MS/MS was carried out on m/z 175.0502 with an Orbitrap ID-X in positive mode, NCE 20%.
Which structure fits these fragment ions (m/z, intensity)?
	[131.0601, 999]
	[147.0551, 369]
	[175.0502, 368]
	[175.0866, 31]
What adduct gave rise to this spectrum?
[M+H]+
State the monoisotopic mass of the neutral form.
174.0429
Candidate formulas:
C9H6N2O2 (0.0 ppm), C6H10ClF3 (+3.5 ppm), C4H7ClN6 (+4.9 ppm)
Which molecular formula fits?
C9H6N2O2
Precursor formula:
C9H7N2O2+
For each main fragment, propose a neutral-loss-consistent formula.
147.0551 C8H7N2O+, 131.0601 C8H7N2+
Ring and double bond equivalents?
8
Report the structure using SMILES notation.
O=C(O)c1ccc2cnccc2n1
Library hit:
1,6-Naphthyridine-2-carboxylic acid
